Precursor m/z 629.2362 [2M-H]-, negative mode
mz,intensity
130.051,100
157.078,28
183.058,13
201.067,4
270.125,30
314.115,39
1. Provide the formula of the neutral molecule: C16H17N3O4
2. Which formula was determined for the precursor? C32H33N6O8-
3. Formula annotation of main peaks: 314.115 C16H16N3O4-; 270.125 C15H16N3O2-; 130.051 C5H8NO3-
4. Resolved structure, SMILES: O=C(O)C1COCCN1C(=O)Cc1ccc(-n2cccn2)cc1
5. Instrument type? Bruker timsTOF Pro 2
6. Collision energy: 40 eV
7. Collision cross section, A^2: 237.6
